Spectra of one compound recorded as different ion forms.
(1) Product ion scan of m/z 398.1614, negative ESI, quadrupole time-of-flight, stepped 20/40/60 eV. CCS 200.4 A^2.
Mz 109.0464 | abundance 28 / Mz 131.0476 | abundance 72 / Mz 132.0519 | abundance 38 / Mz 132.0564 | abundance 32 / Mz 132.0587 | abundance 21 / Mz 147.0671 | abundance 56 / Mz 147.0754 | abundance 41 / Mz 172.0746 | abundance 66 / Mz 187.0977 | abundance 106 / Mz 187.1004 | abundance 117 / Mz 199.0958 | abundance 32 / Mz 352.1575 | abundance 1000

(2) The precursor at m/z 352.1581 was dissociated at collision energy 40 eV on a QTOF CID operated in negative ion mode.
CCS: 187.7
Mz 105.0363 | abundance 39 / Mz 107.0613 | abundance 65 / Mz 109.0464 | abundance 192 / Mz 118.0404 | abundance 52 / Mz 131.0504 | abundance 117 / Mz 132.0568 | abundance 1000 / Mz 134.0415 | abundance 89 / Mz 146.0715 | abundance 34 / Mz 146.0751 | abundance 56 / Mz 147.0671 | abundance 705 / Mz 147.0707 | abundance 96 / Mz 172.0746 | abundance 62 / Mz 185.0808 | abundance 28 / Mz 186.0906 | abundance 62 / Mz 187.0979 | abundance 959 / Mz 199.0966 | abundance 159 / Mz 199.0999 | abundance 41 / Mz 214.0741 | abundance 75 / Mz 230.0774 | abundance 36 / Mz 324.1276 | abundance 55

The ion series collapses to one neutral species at 353.1632 from 398.1614 as [M+HCOO]-, 353.1654 from 352.1581 as [M-H]-.
Question: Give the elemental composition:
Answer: C19H20FN5O
Question: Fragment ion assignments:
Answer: from the [M+HCOO]- precursor, 352.1575 C19H19FN5O-, 187.0977 C10H11N4-, 147.0671 C7H7N4-, 132.0564 C7H6N3-
Question: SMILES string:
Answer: c1(F)ccc(C(=O)N2CCC(Nc3ccc4nc(C)cn4n3)C2)cc1C
